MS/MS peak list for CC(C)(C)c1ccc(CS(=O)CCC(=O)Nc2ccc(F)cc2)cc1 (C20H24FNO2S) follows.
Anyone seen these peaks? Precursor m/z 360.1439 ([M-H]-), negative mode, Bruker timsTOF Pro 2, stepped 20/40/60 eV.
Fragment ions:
74.991:2 110.042:7 150.036:5 164.052:48 166.014:4 194.008:24 196.025:12 201.128:2 213.027:100 360.146:7
Ion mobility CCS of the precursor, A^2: 193.3
